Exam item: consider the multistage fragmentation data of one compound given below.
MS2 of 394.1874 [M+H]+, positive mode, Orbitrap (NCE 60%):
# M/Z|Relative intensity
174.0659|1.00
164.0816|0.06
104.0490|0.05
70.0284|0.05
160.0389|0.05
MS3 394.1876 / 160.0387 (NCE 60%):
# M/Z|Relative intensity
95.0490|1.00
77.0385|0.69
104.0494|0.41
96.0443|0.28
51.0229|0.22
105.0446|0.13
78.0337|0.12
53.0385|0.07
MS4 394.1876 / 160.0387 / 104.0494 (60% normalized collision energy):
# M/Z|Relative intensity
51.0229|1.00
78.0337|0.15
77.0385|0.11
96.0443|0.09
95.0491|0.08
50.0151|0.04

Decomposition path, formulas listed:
C21H24N5O3+, minus C12H18N4O gives C9H6NO2+, minus C2O2 gives C7H6N+
{"formula": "C21H23N5O3", "smiles": "Cc1c(NC(=O)c2cnc3c(c2)c(C)nn3C)cccc1C(=O)N1CCOCC1"}
